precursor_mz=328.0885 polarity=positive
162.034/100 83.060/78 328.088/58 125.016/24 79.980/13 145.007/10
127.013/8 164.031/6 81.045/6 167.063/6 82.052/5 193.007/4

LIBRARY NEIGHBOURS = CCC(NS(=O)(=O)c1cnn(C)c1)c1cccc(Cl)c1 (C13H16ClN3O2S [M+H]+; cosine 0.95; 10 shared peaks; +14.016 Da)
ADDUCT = [M+H]+
FORMULA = C14H18ClN3O2S
FRAGMENTS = 167.063 C10H12Cl+; 145.007 C4H5N2O2S+; 125.016 C7H6Cl+; 83.060 C4H7N2+; 82.052 C4H6N2+; 81.045 C4H5N2+; 79.980 H2NO2S+
DIAGNOSTIC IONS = 125.016 = chlorobenzyl
SMILES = CC(C)C(NS(=O)(=O)c1cnn(C)c1)c1ccc(Cl)cc1
NAME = N-[1-(4-chlorophenyl)-2-methylpropyl]-1-methyl-1H-pyrazole-4-sulfonamide
INSTRUMENT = Bruker timsTOF Pro 2
COLLISION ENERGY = stepped 20/40/60 eV
CCS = 172.0
